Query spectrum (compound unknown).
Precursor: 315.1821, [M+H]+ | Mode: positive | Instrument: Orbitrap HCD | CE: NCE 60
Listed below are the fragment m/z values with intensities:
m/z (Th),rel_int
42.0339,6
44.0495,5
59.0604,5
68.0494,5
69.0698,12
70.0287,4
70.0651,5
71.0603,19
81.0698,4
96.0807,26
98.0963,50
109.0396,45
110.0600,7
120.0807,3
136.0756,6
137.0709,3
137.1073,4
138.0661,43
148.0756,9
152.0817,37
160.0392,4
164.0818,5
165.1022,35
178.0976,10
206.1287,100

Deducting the [M+H]+ adduct from the precursor gives 315.1821 - 1.0073 = 314.1748 Da.
For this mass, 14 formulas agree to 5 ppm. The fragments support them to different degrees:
C8H24FN8O2P +1.4 ppm, 66%
C17H22N4O2 +1.7 ppm, 100%
C14H23FN4O3 -1.9 ppm, 99%
Equal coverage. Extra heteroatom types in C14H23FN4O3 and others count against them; C17H22N4O2 stands (+1.7 ppm, RDBE 9).
Fragment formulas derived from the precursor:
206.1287 C11H16N3O+, loss of C6H7NO
165.1022 C9H13N2O+, loss of C8H10N2O
152.0817 C7H10N3O+, loss of C10H13NO
138.0661 C6H8N3O+, loss of C11H15NO
109.0396 C5H5N2O+, loss of C12H18N2O
98.0963 C6H12N+, loss of C11H11N3O2
96.0807 C6H10N+, loss of C11H13N3O2
Q: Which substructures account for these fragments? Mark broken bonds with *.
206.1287 *CC1CCN(c2cc(=O)n(C)cn2)CC1
109.0396 *c1cc(=O)n(C)cn1
98.0963 *CC1CCN(*)CC1
96.0807 *CC1CCN(*)CC1
Conclusion: 3-methyl-6-(4-{[(3-methylpyridin-2-yl)oxy]methyl}piperidin-1-yl)-3,4-dihydropyrimidin-4-one, C17H22N4O2, Cc1cccnc1OCC1CCN(c2cc(=O)n(C)cn2)CC1.
